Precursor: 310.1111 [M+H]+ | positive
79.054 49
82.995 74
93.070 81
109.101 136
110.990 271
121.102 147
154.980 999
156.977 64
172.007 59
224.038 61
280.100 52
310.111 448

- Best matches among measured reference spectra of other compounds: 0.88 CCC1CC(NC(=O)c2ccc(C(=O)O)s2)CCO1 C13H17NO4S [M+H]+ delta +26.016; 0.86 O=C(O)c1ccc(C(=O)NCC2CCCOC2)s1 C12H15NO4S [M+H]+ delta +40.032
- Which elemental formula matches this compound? C15H19NO4S
- Proposed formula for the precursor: C15H20NO4S+
- Enter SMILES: O=C(O)c1ccc(C(=O)N2CCCC2C2CCOCC2)s1
- Instrument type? Bruker timsTOF Pro 2
- Which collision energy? 20/40/60 eV combined
- Collision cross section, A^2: 168.0
